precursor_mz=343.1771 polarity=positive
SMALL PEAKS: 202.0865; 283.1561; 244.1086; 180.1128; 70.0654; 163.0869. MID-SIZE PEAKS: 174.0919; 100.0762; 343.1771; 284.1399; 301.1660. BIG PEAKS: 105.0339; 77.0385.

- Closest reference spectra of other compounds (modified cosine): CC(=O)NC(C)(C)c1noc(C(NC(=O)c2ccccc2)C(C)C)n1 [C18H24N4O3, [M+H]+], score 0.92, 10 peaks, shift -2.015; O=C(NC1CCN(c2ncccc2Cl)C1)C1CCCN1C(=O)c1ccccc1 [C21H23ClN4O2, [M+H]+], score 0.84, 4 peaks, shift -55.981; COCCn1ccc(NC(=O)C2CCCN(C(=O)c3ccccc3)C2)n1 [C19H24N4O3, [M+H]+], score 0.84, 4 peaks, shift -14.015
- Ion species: [M+H]+
- Calc. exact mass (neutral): 342.1692
- Formulas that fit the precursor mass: C13H25F3N4OS (-0.9 ppm), C18H22N4O3 (+1.8 ppm), C18H30O2S2 (+3.2 ppm), C13H22F4N4O2 (+5.7 ppm), C15H26N4O3S (-8.0 ppm); 48 CHNOPSFCl formulas within 10 ppm
- Elemental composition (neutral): C18H22N4O3
- Which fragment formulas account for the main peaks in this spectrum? 284.1399 C16H18N3O2+, 174.0919 C11H12NO+, 105.0339 C7H5O+, 100.0762 C5H10NO+, 77.0385 C6H5+
- List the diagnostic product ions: 105.0339 = benzoyl; 77.0385 = phenyl
- Degrees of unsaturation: 10
- Propose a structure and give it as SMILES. c1ccc(C(=O)N2CCCC2c2nc(C(C)(C)NC(C)=O)no2)cc1
- Which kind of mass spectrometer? Bruker timsTOF Pro 2
- Which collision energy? stepped 20/40/60 eV
- CCS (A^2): 178.4
